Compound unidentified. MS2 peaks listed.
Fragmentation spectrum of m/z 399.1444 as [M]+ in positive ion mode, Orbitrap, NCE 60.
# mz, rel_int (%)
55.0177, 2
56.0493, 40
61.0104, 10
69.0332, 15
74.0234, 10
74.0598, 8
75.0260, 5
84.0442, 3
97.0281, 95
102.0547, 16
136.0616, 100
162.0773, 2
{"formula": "C15H23N6O5S+", "groups": "carboxylic acid, alcohol, primary amine, aniline nitrogen, imidazole, pyrimidine", "smiles": "C[S+](CCC(N)C(=O)O)CC1OC(n2cnc3c(N)ncnc32)C(O)C1O", "name": "S-adenosyl-L-methionine"}
